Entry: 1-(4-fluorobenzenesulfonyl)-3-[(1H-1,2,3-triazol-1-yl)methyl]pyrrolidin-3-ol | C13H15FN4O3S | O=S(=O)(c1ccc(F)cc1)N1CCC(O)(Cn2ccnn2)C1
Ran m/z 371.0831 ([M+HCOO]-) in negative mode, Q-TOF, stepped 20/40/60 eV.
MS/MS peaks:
242.0292 1000; 325.0778 817; 158.9920 811; 95.0295 236; 68.0246 173; 297.0452 139; 371.0830 129
